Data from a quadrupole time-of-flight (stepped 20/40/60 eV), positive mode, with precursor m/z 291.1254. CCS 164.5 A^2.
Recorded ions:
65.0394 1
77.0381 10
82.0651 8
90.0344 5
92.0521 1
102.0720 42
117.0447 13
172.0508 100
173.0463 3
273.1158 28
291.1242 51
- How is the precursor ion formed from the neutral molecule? [M+H]+
- Determine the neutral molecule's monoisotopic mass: 290.1179
- Key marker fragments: 77.0381 = phenyl
- What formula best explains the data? C14H15FN4O2
- Count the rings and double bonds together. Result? 9
- Present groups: amide, alcohol, benzene ring, pyrrolidine
- Canonical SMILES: n1(-c2ccccc2)cnc(C(=O)N2CC(F)CC2CO)n1
